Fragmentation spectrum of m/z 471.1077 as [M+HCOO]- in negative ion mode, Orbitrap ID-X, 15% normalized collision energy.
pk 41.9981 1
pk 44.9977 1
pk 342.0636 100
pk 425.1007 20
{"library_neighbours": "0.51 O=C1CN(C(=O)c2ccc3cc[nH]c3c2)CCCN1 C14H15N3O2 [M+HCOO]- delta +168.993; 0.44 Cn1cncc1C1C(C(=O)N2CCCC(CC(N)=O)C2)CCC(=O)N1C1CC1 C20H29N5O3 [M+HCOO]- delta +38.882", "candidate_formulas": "C21H19ClN4O4 (0.0 ppm), C21H27ClO3S2 (+1.1 ppm), C19H20F6O2S (+1.6 ppm), C19H15FN6O5 (+1.6 ppm), C13H25F2O11P (-1.8 ppm); 135 CHNOPSFCl formulas within 5 ppm", "formula": "C21H19ClN4O4", "groups": "amide; methoxy; urea; benzene ring; pyridine; aryl chloride", "smiles": "COc1cc2nccc(Oc3ccc(NC(=O)NC4CC4)c(Cl)c3)c2cc1C(N)=O", "name": "Lenvatinib"}
